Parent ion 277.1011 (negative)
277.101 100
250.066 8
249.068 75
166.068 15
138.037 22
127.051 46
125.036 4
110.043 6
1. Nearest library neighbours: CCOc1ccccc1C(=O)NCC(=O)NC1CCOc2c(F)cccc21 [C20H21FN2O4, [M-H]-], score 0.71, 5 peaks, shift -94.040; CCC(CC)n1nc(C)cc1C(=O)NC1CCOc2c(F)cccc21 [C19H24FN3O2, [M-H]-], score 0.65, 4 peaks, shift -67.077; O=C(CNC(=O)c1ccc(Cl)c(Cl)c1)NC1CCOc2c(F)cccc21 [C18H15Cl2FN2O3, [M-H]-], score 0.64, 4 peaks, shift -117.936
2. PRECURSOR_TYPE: [M-H]-
3. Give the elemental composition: C14H15FN2O3
4. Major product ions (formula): 249.068 C12H10FN2O3-; 138.037 C7H5FNO-; 127.051 C5H7N2O2-
5. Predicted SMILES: c12c(F)cccc1C(NC(=O)C1CCC(=O)N1)CCO2
6. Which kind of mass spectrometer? Bruker timsTOF Pro 2
7. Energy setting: 20 eV
8. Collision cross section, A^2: 174.2
